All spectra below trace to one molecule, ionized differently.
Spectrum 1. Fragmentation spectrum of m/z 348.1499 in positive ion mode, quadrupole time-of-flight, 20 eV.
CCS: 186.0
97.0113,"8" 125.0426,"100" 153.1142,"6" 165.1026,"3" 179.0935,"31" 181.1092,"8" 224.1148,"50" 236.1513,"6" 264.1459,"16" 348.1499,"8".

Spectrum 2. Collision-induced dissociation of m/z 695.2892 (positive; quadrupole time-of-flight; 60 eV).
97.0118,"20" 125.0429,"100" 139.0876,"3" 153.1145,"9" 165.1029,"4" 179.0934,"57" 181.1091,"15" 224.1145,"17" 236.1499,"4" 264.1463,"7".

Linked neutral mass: 347.1426 from 348.1499 as [M+H]+; 347.1410 from 695.2892 as [2M+H]+
Formula	C16H21N5O2S
Fragments	from the [M+H]+ precursor, 264.1459 C12H18N5O2+, 224.1148 C9H14N5O2+, 179.0935 C8H11N4O+, 125.0426 C7H9S+, 97.0113 C5H5S+
Smiles	CCC(NC(=O)N1CCN(c2cnn(C)c2)C(=O)C1)c1cccs1
